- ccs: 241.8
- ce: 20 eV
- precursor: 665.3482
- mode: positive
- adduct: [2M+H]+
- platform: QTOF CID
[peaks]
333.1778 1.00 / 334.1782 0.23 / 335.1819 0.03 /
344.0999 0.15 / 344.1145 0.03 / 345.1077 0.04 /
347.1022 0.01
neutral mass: 332.1709
formula: C14H20N8O2
